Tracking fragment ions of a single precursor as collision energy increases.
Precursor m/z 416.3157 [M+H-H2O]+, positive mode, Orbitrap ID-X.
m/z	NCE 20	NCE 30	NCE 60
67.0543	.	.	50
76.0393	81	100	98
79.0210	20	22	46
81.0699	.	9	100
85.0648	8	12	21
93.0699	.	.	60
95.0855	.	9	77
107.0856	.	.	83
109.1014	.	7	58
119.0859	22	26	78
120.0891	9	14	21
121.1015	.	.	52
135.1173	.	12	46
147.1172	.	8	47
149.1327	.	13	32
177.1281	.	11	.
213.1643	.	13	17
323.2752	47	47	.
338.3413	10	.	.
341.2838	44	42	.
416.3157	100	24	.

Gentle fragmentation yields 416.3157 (C26H42NO3+) as the main ion, while stronger fragmentation makes 81.0699 (C6H9+) the main ion.
1. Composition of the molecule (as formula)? C26H43NO4
2. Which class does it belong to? Lipids and lipid-like molecules > Steroids and steroid derivatives
3. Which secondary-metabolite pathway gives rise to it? Terpenoids / Steroids / Cholane steroids
4. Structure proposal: OC(=O)CNC(=O)CCC(C)C1CCC2C3CCC4CC(O)CCC4(C)C3CCC12C
5. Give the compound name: Glycolithocholic acid
